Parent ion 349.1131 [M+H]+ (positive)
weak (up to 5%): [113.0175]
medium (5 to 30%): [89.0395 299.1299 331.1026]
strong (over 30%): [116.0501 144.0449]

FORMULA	C19H16N4OS
PRECURSOR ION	C19H17N4OS+
RDBE	14
SMILES	C(C#N)c1cccc(C(=O)Nc2ccccc2Sc2nccn2C)c1
INSTRUMENT	Bruker timsTOF Pro 2
COLLISION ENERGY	40 eV
